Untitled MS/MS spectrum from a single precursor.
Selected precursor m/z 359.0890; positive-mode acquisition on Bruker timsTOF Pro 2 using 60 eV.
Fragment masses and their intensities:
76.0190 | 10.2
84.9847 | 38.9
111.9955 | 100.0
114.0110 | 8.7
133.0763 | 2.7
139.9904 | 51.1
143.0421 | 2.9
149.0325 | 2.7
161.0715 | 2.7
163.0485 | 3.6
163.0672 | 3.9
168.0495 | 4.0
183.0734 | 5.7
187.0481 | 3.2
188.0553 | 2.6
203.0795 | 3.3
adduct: [M+H]+
formula: C15H14ClF3N4O
smiles: O=C(c1ccncc1Cl)N1CCCC(c2ncc(C(F)(F)F)[nH]2)C1
name: 3-chloro-4-{3-[5-(trifluoromethyl)-1H-imidazol-2-yl]piperidine-1-carbonyl}pyridine
